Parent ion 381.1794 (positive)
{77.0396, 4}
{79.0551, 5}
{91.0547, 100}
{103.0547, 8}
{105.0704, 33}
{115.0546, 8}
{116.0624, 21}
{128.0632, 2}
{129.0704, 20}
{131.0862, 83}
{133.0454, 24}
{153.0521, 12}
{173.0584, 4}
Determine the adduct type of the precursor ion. [M+H]+
Write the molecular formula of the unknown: C20H23F3N2O2
Predicted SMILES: CC(NC(=O)NCC(O)CCc1ccccc1)c1ccc(C(F)(F)F)cc1
Which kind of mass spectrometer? Bruker timsTOF Pro 2
CE: 60 eV
CCS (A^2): 187.5
